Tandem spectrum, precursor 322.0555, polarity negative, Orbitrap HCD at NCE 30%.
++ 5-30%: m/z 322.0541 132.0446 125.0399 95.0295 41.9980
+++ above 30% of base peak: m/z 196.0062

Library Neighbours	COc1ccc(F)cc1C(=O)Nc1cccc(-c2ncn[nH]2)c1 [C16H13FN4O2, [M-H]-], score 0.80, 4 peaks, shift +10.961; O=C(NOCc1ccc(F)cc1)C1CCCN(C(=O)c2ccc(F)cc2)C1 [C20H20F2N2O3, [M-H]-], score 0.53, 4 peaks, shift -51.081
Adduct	[M-H]-
Formula	C15H14FNO4S
Diagnostic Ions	41.9980 = cyanate
Rdbe	9
Smiles	Cc1ccc(S(=O)(=O)NC(=O)OCc2ccccc2F)cc1
Name	2-fluorobenzyl (4-methylphenyl)sulfonylcarbamate
